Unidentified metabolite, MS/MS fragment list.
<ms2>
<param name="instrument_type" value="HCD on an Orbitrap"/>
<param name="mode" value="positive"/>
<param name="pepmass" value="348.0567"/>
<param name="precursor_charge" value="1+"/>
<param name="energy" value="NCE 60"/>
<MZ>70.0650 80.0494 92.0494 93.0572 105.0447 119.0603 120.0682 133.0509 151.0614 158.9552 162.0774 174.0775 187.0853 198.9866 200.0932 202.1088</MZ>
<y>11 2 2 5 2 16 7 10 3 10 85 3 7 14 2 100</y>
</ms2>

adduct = [M+H]+
neutral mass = 347.0494
precursor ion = C13H15BrN7+
fragments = 202.1088 C10H12N5+; 198.9866 C7H8BrN2+; 162.0774 C7H8N5+; 119.0603 C7H7N2+; 70.0650 C4H8N+
formula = C13H14BrN7
rdbe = 10
groups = aniline nitrogen; pyrazole; pyrimidine; aryl bromide
smiles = c12ncnc(N3CC(Cn4cc(Br)cn4)C3)c1cnn2C
